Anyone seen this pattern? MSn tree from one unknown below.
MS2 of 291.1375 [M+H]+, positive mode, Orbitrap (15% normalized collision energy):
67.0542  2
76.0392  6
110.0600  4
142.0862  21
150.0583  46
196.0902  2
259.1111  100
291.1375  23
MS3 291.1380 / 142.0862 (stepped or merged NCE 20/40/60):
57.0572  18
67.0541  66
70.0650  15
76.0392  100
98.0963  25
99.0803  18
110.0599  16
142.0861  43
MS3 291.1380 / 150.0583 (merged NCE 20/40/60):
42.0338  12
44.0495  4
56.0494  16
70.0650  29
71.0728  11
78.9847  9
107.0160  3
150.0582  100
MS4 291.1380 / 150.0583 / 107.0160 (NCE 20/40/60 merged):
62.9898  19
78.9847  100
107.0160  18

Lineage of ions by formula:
C12H23N2O4S+, minus C5H11NO2S gives C7H12NO2+
C12H23N2O4S+, minus C7H11NO2 gives C5H12NO2S+, minus C2H5N gives C3H7O2S+
FORMULA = C12H22N2O4S
SMILES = COC1(CNC(=O)N2CCS(=O)(=O)CC2C)CCC1
